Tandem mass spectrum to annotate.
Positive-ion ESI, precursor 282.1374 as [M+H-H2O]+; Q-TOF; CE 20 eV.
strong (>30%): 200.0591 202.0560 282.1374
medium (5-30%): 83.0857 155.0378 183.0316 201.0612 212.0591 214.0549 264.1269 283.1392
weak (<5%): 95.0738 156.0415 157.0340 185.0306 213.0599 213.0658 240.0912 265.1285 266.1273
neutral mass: 299.1401
precursor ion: C14H21ClN3O+
fragments: 264.1269 C14H19ClN3+, 212.0591 C9H11ClN3O+, 200.0591 C8H11ClN3O+, 183.0316 C8H8ClN2O+, 155.0378 C7H8ClN2+, 83.0857 C6H11+
neutral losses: H2O (water) to 264.1269
formula: C14H22ClN3O2
rdbe: 5
groups: amide; alcohol; pyrimidine; aryl chloride
smiles: CC(C)CC(O)CNC(=O)c1nc(C(C)C)ncc1Cl
